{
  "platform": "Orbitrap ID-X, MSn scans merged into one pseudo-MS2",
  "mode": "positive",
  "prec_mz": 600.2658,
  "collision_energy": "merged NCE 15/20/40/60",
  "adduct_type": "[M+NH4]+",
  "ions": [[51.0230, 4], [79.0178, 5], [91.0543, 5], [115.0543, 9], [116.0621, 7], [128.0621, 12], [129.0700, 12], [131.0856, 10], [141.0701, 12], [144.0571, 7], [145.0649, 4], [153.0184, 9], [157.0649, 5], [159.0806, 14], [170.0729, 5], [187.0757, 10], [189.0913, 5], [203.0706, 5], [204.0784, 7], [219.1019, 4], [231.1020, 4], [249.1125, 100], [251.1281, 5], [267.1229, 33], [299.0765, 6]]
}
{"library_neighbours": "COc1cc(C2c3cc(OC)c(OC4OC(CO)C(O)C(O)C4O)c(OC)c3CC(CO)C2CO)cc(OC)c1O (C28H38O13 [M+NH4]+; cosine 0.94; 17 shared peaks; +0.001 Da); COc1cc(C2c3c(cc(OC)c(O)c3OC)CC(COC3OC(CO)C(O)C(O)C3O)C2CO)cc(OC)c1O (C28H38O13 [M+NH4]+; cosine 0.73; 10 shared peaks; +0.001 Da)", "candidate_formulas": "C28H38O13 (+1.3 ppm), C20H39ClF3N6O6P (+1.8 ppm), C23H48Cl2N2O6S2 (-1.9 ppm); 292 CHNOPSFCl formulas within 5 ppm", "formula": "C28H38O13", "precursor_ion": "C28H42NO13+", "fragments": "267.1229 C14H19O5+; 249.1125 C14H17O4+; 159.0806 C11H11O+", "class": "Lignans, neolignans and related compounds / Lignan glycosides", "np_class": "Shikimates and Phenylpropanoids > Lignans", "groups": "phenol; alcohol; methoxy; glycoside; benzene ring", "smiles": "COc1cc(C2c3c(cc(OC)c(O)c3OC)CC(CO)C2COC2OC(CO)C(O)C(O)C2O)cc(OC)c1O", "name": "(-)-Lyoniresinol 9'-O-glucoside"}
